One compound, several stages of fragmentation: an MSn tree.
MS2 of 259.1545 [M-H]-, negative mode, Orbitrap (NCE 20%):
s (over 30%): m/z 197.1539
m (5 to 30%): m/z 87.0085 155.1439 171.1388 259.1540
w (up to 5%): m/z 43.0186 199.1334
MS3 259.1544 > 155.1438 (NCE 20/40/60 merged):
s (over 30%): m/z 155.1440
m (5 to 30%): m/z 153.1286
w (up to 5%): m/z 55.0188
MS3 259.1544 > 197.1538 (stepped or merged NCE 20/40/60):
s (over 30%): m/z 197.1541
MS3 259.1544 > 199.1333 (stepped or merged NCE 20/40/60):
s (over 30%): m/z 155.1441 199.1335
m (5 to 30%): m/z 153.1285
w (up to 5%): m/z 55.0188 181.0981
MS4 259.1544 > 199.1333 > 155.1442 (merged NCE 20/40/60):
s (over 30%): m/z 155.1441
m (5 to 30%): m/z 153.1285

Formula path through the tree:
C13H23O5- -(C3H4O4)-> C10H19O-
C13H23O5- -(CH2O3)-> C12H21O2-
C13H23O5- -(C2H4O2)-> C11H19O3- -(CO2)-> C10H19O-
Composition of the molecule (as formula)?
C13H24O5
Can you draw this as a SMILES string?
CCCCCCCCC(C(=O)O)C(O)CC(=O)O
